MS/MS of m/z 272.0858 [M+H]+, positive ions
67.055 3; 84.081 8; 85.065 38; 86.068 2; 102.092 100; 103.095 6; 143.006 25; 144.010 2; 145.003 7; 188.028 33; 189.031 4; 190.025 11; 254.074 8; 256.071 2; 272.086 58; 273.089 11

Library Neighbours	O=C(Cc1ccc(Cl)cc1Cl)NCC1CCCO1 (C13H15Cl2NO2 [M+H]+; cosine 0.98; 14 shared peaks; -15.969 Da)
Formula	C13H15ClFNO2
Precursor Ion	C13H16ClFNO2+
Fragments	188.028 C8H8ClFNO+, 102.092 C5H12NO+, 85.065 C5H9O+
Groups	amide, benzene ring, aryl fluoride, aryl chloride
Smiles	O=C(Cc1c(F)cccc1Cl)NCC1CCCO1
Instrument	Bruker timsTOF Pro 2
Collision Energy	20 eV
Ccs	156.6
